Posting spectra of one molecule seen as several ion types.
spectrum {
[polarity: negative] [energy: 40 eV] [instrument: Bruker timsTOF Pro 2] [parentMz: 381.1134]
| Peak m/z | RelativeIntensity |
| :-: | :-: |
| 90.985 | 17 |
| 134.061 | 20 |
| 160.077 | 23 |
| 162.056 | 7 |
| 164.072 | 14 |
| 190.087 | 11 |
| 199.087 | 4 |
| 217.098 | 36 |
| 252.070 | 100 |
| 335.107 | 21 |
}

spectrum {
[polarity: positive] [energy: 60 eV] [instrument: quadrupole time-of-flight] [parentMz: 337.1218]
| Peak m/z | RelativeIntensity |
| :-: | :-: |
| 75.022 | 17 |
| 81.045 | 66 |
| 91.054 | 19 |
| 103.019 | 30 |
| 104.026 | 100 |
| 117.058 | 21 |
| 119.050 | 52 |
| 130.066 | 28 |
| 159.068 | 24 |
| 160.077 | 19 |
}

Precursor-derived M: 336.1152 from 381.1134 as [M+HCOO]-, 336.1145 from 337.1218 as [M+H]+.
- Based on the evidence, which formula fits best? C16H20N2O4S
- Which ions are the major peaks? from the [M+H]+ precursor, 159.068 C10H9NO+, 130.066 C9H8N+, 119.050 C8H7O+, 104.026 C7H4O+, 103.019 C7H3O+
- What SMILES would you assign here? CN(C(=O)c1ccc(C(=O)NC2CC2)cc1)C1CCS(=O)(=O)C1
- Identify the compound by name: N4-cyclopropyl-N1-(1,1-dioxo-1lambda6-thiolan-3-yl)-N1-methylbenzene-1,4-dicarboxamide
